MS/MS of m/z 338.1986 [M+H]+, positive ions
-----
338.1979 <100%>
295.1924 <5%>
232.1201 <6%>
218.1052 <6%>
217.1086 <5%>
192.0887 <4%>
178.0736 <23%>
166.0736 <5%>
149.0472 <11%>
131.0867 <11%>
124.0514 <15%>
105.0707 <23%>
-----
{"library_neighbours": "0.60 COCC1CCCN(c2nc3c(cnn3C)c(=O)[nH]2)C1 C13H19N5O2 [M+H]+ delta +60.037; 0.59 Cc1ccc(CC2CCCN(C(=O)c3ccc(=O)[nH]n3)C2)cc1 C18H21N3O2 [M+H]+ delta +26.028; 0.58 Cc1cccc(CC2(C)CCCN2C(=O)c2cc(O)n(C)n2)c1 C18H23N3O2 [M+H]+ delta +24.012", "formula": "C19H23N5O", "fragments": "232.1201 C11H14N5O+; 218.1052 C10H12N5O+; 217.1086 C11H13N4O+; 178.0736 C7H8N5O+; 166.0736 C6H8N5O+; 149.0472 C6H5N4O+; 131.0867 C10H11+; 105.0707 C8H9+", "smiles": "Cc1ccc(CC2CCCN(c3nc4c(cnn4C)c(=O)[nH]3)C2)cc1", "name": "1-methyl-6-{3-[(4-methylphenyl)methyl]piperidin-1-yl}-1H,4H,5H-pyrazolo[3,4-d]pyrimidin-4-one", "instrument": "Bruker timsTOF Pro 2", "collision_energy": "40 eV", "ccs": "184.1"}
